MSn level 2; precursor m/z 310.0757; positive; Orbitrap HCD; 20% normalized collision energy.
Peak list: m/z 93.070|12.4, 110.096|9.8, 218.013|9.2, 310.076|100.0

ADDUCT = [M+H]+
CANDIDATE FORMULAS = C15H11N5OS (0.0 ppm), C16H17Cl2NO (-1.0 ppm), C14H15NO5S (+4.3 ppm), C17H12ClN3O (+5.0 ppm); 27 CHNOPSFCl formulas within 5 ppm
FORMULA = C16H17Cl2NO
SMILES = N1(C(=O)CCc2ccc(Cl)cc2Cl)C2C=CCC1CC2
